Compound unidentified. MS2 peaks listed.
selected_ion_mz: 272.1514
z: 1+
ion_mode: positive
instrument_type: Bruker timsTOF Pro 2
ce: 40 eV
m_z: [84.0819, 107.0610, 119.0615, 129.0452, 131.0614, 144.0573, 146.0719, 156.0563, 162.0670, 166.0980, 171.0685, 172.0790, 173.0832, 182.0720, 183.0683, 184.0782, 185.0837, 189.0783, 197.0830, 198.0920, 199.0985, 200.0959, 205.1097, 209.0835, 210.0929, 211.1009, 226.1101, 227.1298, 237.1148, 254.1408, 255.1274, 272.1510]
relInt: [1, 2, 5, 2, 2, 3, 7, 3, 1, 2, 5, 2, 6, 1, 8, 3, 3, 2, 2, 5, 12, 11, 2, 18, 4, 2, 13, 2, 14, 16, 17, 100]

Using [M+H]+, the arithmetic 272.1514 - 1.0073 gives 271.1441 Da for M.
14 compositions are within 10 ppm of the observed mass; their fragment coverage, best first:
C14H17N5O +3.0 ppm, 82%
C12H22N3O2P -3.1 ppm, 79%
C11H23F2NO2S +8.7 ppm, 65%
C9H17F4N5 +7.8 ppm, 58%
Candidate C14H17N5O preferred (+3.0 ppm, RDBE 9); candidates such as C12H22N3O2P achieve the same coverage only with more heteroatom kinds.
The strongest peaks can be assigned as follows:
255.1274 C14H15N4O+, loss of ammonia (H3N)
254.1408 C14H16N5+, loss of water (H2O)
237.1148 C14H13N4+, loss of H5NO
226.1101 C12H12N5+, loss of C2H6O
209.0835 C12H9N4+, loss of C2H9NO
200.0959 C10H10N5+, loss of C4H8O
199.0985 C11H11N4+, loss of C3H7NO
Interpreted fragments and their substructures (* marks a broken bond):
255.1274 *c1ccc(-c2cnc(N3CCCC(O)C3)nc2)cn1
254.1408 *C1CCCN(c2ncc(-c3ccc(N)nc3)cn2)C1
237.1148 *c1ccc(-c2cnc(N3CCCC(*)C3)nc2)cn1
Verdict: 1-[5-(6-aminopyridin-3-yl)pyrimidin-2-yl]piperidin-3-ol, formula C14H17N5O, SMILES Nc1ccc(-c2cnc(N3CCCC(O)C3)nc2)cn1.
